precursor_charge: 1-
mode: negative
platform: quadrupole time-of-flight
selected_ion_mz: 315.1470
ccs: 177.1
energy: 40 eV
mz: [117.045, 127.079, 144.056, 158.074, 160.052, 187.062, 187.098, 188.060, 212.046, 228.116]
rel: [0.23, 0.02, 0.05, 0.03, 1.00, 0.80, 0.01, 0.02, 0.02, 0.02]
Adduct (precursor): [M-H]-. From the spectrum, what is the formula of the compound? C16H20N4O3. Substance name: 3,4-dimethyl-3-{[4-(1H-pyrazol-1-yl)pyridin-2-yl]formamido}pentanoic acid. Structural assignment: CC(C)C(C)(CC(=O)O)NC(=O)c1cc(-n2cccn2)ccn1.
